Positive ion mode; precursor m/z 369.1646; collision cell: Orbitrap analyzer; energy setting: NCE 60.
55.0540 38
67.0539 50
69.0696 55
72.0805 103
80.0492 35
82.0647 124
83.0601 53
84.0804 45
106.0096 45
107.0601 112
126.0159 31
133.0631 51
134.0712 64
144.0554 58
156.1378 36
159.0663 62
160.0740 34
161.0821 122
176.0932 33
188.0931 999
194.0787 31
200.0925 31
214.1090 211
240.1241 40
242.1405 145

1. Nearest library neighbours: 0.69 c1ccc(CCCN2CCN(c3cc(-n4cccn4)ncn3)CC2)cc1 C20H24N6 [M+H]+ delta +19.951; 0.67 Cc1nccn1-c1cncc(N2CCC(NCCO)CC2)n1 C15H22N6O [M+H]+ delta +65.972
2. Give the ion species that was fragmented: [M+H]+
3. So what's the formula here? C16H19F3N6O
4. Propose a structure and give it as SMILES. C1CN(c2ccc(-c3ccnn3C)nn2)CCC1C(=O)NCC(F)(F)F
